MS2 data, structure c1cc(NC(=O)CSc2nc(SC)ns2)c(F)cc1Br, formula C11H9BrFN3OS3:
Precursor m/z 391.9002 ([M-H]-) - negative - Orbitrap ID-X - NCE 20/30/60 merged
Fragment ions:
strong (>30%): 57.9750 146.9684 162.9454 212.9458 238.9273 343.8980 371.8929
